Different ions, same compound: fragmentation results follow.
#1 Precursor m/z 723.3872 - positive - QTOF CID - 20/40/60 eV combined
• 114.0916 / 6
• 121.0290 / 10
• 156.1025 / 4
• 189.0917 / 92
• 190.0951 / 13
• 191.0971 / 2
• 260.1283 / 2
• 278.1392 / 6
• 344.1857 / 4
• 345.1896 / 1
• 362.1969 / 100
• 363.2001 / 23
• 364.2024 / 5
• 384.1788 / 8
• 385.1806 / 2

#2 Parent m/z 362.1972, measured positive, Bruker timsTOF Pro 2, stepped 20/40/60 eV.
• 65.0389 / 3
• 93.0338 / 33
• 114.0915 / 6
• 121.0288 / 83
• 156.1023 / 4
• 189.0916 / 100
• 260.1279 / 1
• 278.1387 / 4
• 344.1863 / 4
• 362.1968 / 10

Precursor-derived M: 361.1900 from 723.3872 as [2M+H]+; 361.1899 from 362.1972 as [M+H]+.
- Best-fit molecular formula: C20H27NO5
- Give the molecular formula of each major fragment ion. from the [2M+H]+ precursor, 362.1969 C20H28NO5+, 278.1392 C15H20NO4+, 189.0917 C12H13O2+, 121.0290 C7H5O2+, 114.0916 C6H12NO+
- Translate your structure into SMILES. O=C(O)CCN(C(=O)c1cccc(OC2CCCC2)c1)C1CCOCC1
